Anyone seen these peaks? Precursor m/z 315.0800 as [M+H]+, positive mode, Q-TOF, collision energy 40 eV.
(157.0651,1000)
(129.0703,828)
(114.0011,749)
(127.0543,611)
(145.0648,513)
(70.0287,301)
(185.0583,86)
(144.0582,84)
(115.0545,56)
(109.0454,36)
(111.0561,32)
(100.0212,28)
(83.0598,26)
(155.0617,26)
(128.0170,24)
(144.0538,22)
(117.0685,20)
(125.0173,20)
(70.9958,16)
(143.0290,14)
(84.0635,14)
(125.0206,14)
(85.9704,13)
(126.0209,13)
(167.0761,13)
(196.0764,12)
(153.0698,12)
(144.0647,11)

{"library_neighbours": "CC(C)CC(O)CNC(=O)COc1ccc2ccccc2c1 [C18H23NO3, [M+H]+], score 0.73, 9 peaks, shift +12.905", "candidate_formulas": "C16H14N2O3S (+0.7 ppm), C8H18N4O5S2 (+2.7 ppm), C10H15N6O2PS (+4.0 ppm), C10H16ClF5O3 (+6.1 ppm); 69 CHNOPSFCl formulas within 10 ppm", "formula": "C16H14N2O3S", "fragments": "157.0651 C11H9O+, 129.0703 C10H9+, 114.0011 C4H4NOS+", "smiles": "c12ccccc1cc(OCC(=O)NCc1csc(=O)[nH]1)cc2"}
